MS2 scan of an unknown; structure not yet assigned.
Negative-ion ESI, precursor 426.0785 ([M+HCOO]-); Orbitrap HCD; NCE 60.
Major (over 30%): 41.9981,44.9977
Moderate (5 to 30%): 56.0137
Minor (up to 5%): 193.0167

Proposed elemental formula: C16H14ClF2N5O2
Which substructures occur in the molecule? amide; benzene ring; pyrazole; aryl chloride
Write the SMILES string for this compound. Cn1cc(C(=O)NCCc2nc(-c3ccc(Cl)cc3)no2)c(C(F)F)n1
